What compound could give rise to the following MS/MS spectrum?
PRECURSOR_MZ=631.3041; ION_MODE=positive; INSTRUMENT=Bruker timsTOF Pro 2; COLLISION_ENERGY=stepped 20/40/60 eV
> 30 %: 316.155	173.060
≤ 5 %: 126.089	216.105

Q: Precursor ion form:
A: [2M+H]+
Q: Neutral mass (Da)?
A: 315.1471
Q: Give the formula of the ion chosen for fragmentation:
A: C36H43N2O8+
Q: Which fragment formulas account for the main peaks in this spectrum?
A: 316.155 C18H22NO4+, 173.060 C11H9O2+
Q: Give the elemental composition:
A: C18H21NO4
Q: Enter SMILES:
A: c1ccc2c(C)c(C(=O)N3CCOC4COCCC43)oc2c1C
